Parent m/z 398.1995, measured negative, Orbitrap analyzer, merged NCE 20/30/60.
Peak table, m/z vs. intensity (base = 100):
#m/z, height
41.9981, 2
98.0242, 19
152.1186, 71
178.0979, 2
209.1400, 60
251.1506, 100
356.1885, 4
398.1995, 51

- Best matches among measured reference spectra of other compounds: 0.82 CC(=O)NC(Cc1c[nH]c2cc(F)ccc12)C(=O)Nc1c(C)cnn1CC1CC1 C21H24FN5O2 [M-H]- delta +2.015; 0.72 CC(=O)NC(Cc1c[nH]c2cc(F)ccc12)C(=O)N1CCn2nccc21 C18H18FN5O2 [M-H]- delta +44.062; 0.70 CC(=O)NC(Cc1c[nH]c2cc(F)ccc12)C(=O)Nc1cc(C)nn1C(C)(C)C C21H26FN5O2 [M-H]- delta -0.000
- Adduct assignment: [M-H]-
- Which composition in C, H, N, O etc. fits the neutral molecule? C21H26FN5O2
- For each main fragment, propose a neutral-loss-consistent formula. 356.1885 C19H23FN5O-; 251.1506 C12H19N4O2-; 209.1400 C10H17N4O-; 152.1186 C8H14N3-; 98.0242 C4H4NO2-
- What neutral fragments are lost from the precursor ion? C2H2O (ketene) to 356.1885
- Output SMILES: N(C(C)=O)C(Cc1c[nH]c2cc(F)ccc12)C(=O)Nc1cc(CC(C)(C)C)[nH]n1
